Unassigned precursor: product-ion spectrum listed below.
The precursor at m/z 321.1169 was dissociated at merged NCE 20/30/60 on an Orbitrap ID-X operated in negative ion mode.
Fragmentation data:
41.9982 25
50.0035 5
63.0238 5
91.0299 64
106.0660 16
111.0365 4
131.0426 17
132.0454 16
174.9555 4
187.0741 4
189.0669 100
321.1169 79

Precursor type [M-H]-; M(neutral) = 321.1169 + 1.0073 = 322.1242 Da.
A 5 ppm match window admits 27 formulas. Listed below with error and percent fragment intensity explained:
C15H16F2N4O2 +0.1 ppm, 97%
C16H20FN2O2P -1.4 ppm, 90%
C10H14N10O3 -2.7 ppm, 91%
C12H17F3N4O3 -3.4 ppm, 60%
C8H13F3N10O +4.9 ppm, 58%
The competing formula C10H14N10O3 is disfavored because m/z 131.0426, explained by C15H16F2N4O2 as C5H5F2N2-, is not a subformula ion of it.
Selected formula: C15H16F2N4O2 (error +0.1 ppm, RDBE 9).
Formulas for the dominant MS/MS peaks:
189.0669 C10H9N2O2-, loss of C5H6F2N2
132.0454 C8H6NO-, loss of C7H9F2N3O
131.0426 C5H5F2N2-, loss of C10H10N2O2
111.0365 C5H4FN2-, loss of C10H11FN2O2
106.0660 C7H8N-, loss of C8H7F2N3O2
91.0299 C5H3N2-, loss of C10H12F2N2O2
41.9982 CNO-, loss of C14H15F2N3O; cyanate
Which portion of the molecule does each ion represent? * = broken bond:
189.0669 *C(=O)Nc1cc(C(=O)NC)ccc1C
131.0426 *c1cn(C)nc1C(F)F
106.0660 *Nc1cc(*)ccc1C
We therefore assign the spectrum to CNC(=O)c1ccc(C)c(NC(=O)c2cn(C)nc2C(F)F)c1, a compound of formula C15H16F2N4O2.
